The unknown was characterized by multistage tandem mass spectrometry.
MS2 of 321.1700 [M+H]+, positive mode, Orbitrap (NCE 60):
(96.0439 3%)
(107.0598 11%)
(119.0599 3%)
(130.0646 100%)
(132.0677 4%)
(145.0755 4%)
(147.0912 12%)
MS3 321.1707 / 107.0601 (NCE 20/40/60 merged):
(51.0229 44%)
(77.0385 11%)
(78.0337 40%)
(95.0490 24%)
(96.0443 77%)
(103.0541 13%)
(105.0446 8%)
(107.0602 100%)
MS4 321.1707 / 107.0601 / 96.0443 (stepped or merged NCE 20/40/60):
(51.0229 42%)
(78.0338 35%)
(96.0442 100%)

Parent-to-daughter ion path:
C19H21N4O+, minus C13H14N2O gives C6H7N2+
{"formula": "C19H20N4O", "smiles": "O=C(Cn1ccc2ccccc21)NC1CCN(c2ccccn2)C1"}
